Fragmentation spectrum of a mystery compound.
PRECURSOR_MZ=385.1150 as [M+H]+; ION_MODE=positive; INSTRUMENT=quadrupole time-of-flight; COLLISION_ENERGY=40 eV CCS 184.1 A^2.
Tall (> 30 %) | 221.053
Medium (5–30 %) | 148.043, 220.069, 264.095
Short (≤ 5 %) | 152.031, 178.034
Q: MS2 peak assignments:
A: 264.095 C13H12F2N3O+, 221.053 C11H7F2N2O+, 220.069 C11H8F2N3+, 148.043 C5H10NO2S+
Q: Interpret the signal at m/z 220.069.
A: C11H8F2N3+
Q: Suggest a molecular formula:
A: C16H18F2N4O3S
Q: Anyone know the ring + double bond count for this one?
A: 9
Q: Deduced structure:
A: Cc1cc(C(=O)NCCN2CCCS2(=O)=O)nn1-c1c(F)cccc1F
